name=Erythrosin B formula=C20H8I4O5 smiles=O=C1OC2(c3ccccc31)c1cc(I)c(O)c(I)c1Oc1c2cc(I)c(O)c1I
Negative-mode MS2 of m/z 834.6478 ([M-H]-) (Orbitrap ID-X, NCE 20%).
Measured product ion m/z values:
mz,RA (%)
536.8482,100
126.9046,95
834.6474,59
662.7443,55
